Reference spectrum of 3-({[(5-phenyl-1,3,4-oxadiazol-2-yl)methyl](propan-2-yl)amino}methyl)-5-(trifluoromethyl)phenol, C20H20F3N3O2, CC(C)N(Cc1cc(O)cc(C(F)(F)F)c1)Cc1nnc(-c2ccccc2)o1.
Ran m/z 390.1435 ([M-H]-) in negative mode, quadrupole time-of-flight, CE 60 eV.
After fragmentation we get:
INTENSE (>30%): m/z 174.030
MODERATE (5-30%): m/z 175.037 [C8H6F3O-]	199.025	200.034 [C9H5F3NO-]	202.050 [C9H7F3NO-]
FAINT (<5%): m/z 145.039 [C8H5N2O-]	186.018 [C8H3F3NO-]	199.031	202.045	226.036	227.042
